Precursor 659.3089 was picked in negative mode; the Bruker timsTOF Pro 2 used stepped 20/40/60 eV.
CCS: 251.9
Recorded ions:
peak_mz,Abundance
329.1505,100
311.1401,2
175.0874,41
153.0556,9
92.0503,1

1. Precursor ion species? [2M-H]-
2. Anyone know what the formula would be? C18H22N2O4
3. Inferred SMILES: O=C(CC1(C(=O)O)CCCC1)Nc1ccc(C(=O)NC2CC2)cc1
